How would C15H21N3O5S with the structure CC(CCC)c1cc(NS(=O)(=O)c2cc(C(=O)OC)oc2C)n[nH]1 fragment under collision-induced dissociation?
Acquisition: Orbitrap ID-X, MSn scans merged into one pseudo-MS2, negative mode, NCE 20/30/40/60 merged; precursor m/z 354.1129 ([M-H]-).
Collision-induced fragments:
51.0239 = 10 [C4H3-] / 79.0188 = 84 [C5H3O-] / 139.0398 = 100 [C7H7O3-] / 152.1190 = 2 [C8H14N3-] / 203.0012 = 35 [C7H7O5S-] / 354.1120 = 26 [C15H20N3O5S-]
